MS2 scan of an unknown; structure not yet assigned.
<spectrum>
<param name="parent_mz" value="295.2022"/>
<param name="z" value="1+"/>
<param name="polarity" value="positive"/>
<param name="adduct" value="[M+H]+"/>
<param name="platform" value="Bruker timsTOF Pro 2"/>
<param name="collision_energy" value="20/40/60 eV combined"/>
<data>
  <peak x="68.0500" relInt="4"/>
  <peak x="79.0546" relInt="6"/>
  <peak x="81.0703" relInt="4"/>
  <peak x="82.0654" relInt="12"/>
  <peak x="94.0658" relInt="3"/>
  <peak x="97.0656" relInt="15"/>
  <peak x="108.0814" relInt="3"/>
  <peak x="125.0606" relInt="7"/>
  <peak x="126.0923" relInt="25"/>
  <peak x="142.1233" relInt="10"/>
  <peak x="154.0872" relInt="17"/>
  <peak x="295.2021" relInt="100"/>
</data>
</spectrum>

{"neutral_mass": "294.1943", "precursor_ion": "C16H27N2O3+", "fragments": "154.0872 C8H12NO2+; 142.1233 C8H16NO+; 126.0923 C7H12NO+; 97.0656 C6H9O+; 82.0654 C5H8N+", "formula": "C16H26N2O3", "rdbe": "5", "groups": "amide; secondary amine; morpholine; pyrrolidine", "smiles": "O=C(N1CCOC2(CCCC2)C1)C12CNCC1CCOC2"}
